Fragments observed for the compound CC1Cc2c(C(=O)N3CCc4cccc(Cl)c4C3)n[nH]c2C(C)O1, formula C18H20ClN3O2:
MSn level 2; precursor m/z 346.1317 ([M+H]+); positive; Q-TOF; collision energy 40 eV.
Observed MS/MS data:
M [5-30%]: 168.0586 [C9H11ClN+]
S [30-100%]: 135.0562 [C7H7N2O+],179.0824
CCS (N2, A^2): 178.8
